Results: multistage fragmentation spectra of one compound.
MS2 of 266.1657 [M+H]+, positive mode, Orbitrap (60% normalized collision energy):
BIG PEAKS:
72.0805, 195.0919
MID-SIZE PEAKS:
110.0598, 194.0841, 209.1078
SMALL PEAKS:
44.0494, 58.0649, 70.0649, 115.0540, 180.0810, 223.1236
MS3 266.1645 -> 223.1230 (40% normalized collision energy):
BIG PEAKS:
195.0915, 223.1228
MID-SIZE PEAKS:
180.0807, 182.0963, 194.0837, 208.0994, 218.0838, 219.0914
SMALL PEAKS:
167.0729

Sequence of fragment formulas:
C17H20N3+ -(C2H5N)-> C15H15N2+
1. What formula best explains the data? C17H19N3
2. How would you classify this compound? Piperazinoazepines
3. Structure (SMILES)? CN1CCN2c3ncccc3Cc3ccccc3C2C1
4. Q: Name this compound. mirtazapine
